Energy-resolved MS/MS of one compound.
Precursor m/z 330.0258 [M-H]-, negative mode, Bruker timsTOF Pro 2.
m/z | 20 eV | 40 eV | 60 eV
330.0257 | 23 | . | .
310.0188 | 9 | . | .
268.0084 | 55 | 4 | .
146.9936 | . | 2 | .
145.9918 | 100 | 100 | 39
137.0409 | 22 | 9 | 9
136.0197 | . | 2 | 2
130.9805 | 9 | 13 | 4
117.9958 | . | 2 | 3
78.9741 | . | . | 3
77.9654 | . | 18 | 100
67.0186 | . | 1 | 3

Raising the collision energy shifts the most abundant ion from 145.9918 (C4H4NO3S-) to 77.9654 (NO2S-).
1. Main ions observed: 145.9918 C4H4NO3S-, 137.0409 C8H6FO-, 130.9805 C4H3O3S-, 77.9654 NO2S-
2. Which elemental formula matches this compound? C13H11F2NO5S
3. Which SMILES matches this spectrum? O=C(O)CC(NS(=O)(=O)c1ccoc1)c1ccc(F)cc1F
